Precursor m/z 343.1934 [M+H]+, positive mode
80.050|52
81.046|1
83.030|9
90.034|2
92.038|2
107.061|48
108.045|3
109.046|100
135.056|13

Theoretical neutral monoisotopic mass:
342.1856
Candidate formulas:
C19H23FN4O (+1.6 ppm), C19H26N4S (-5.0 ppm), C18H27FO5 (+5.5 ppm), C16H29F3O2S (+6.1 ppm); 43 CHNOPSFCl formulas within 10 ppm
Predicted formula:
C19H23FN4O
Fragmentation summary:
135.056 C7H7N2O+; 109.046 C7H6F+
Output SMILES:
O=C(c1c[nH]nc1C1CC1)N1CCCN(Cc2ccc(F)cc2)CC1
Instrument:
Bruker timsTOF Pro 2
Collision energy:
60 eV
Collision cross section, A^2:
180.1
